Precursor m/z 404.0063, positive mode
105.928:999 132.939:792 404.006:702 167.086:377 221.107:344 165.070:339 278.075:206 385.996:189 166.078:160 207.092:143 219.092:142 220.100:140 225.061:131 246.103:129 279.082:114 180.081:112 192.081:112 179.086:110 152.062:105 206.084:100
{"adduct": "[M+H]+", "neutral_mass": "402.9990", "formula": "C17H14BrN3O2S", "class": "Organoheterocyclic compounds > Azoles > Triazoles", "name": "Lesinurad", "smiles": "O=C(O)CSc1nnc(Br)n1-c1ccc(C2CC2)c2ccccc12", "instrument": "Orbitrap ID-X", "collision_energy": "merged NCE 20/45/60"}
